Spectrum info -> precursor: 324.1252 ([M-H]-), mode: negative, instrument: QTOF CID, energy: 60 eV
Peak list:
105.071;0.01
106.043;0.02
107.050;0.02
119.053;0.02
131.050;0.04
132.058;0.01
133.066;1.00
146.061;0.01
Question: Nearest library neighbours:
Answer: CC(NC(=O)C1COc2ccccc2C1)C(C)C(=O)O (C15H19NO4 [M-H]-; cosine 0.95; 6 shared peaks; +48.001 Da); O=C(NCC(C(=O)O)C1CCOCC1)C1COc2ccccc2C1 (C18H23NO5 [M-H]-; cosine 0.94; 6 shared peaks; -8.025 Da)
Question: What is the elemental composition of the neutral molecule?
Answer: C19H19NO4
Question: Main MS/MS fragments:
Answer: 133.066 C9H9O-; 131.050 C9H7O-
Question: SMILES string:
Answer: O=C(NCC(C(=O)O)c1ccccc1)C1COc2ccccc2C1
